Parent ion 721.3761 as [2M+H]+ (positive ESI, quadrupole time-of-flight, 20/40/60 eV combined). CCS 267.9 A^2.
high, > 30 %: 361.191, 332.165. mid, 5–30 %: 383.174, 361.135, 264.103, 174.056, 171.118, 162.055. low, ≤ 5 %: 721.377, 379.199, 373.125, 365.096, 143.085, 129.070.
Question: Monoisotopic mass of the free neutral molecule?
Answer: 360.1838
Question: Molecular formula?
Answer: C23H24N2O2
Question: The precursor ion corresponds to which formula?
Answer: C46H49N4O4+
Question: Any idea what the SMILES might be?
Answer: O=C1NCC(C(=O)N2CC(c3ccccc3)C3CCCC32)c2ccccc21
Question: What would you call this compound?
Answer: 4-{3-phenyl-octahydrocyclopenta[b]pyrrole-1-carbonyl}-1,2,3,4-tetrahydroisoquinolin-1-one
